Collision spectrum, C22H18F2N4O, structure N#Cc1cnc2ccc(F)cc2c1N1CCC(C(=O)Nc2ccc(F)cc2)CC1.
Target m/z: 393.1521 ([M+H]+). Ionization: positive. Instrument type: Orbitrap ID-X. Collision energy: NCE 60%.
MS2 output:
{67.0541, 21}  {69.0698, 53}  {110.0401, 100}  {138.0350, 65}  {188.0621, 41}  {200.0620, 40}  {206.0979, 55}  {254.1093, 16}
